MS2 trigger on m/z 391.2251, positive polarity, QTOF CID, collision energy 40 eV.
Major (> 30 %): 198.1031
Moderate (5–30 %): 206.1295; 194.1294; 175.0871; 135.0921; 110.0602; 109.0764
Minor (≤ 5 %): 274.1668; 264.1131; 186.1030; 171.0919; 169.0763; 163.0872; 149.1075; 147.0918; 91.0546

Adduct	[M+H]+
Candidate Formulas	C11H29ClF2N10O (-1.1 ppm), C22H26N6O (+2.6 ppm), C21H36ClFOS (+4.8 ppm), C19H30N6OS (-6.0 ppm), C15H31N6O4P (+8.7 ppm); 61 CHNOPSFCl formulas within 10 ppm
Formula	C22H26N6O
Groups	lactam, benzene ring, pyrazole, pyrimidine
Smiles	Cc1c(C2C(CNc3ccnc(Cc4ccccc4)n3)CC(=O)N2C)cnn1C
